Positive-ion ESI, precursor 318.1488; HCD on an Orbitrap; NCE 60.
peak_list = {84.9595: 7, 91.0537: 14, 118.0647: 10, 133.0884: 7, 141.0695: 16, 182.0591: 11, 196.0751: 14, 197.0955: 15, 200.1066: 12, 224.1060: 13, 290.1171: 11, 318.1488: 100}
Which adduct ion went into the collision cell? [M+H]+. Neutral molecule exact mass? 317.1427. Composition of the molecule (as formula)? C18H20FNO3. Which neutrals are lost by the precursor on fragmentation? C2H4 (ethylene) to 290.1171. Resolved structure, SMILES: c1(OCCNC(=O)COc2cc(C)cc(C)c2)ccc(F)cc1.
